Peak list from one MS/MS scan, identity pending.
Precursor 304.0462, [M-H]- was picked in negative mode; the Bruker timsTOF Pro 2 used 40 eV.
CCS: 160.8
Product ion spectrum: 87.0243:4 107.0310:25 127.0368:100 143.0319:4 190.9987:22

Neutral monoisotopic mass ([M-H]-): 304.0462 + 1.0073 = 305.0535 Da
formula_candidates=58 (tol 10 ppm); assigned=C12H13F2NO4S; error=+0.5 ppm; rdbe=6
Given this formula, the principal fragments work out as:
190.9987 C7H5F2O2S-, loss of C5H7NO2
127.0368 C7H5F2-, loss of C5H7NO4S
87.0243 C7H3-, loss of C5H9F2NO4S
Each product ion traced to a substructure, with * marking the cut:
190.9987 *S(=O)(=O)c1cccc(C(F)F)c1
127.0368 *c1cccc(C(F)F)c1
Top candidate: 2-[N-(prop-2-en-1-yl)-3-(difluoromethyl)benzenesulfonamido]acetic acid, C12H13F2NO4S, SMILES O=C(O)CN(CC=C)S(=O)(=O)c1cccc(C(F)F)c1
